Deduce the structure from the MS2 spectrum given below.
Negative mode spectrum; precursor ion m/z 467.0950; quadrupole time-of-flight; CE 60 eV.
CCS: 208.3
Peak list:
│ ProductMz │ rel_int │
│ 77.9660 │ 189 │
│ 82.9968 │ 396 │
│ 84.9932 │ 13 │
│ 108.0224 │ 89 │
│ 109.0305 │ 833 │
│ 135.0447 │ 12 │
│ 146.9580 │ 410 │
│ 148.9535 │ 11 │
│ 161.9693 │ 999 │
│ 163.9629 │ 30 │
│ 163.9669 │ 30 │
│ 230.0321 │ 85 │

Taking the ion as [M+HCOO]-, the neutral mass is 467.0950 - 44.9982 = 422.0968 Da.
Accurate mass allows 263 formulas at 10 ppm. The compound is C19H22N2O5S2 (-0.5 ppm, 10 rings plus double bonds).
Given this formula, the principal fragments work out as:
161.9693 C4H4NO2S2-, loss of C16H19NO5
146.9580 C4H3O2S2-, loss of C16H20N2O5
109.0305 C6H5O2-, loss of C14H18N2O5S2
82.9968 C4H3S-, loss of C16H20N2O7S
77.9660 NO2S-, loss of C20H23NO5S
Hence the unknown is O=C(NCC1COc2ccccc2O1)C1CCN(S(=O)(=O)c2cccs2)CC1, corresponding to C19H22N2O5S2.
